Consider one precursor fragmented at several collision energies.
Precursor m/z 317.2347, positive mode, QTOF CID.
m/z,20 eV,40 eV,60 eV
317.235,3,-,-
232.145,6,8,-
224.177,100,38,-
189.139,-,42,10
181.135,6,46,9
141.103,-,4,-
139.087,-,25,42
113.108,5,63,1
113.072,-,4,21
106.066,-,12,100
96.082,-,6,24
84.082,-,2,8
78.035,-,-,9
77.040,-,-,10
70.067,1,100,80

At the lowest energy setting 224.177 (C12H22N3O+) is the base peak; at the highest, 106.066 (C7H8N+) is.
Question: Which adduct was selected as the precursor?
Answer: [M+H]+
Question: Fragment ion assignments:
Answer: 224.177 C12H22N3O+; 189.139 C12H17N2+; 181.135 C10H17N2O+; 139.087 C7H11N2O+; 113.108 C6H13N2+; 113.072 C5H9N2O+; 106.066 C7H8N+; 96.082 C6H10N+
Question: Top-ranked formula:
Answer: C18H28N4O
Question: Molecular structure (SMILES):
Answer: c1(CCN2CCC(NC(=O)NCC3CCC3)CC2)ccncc1
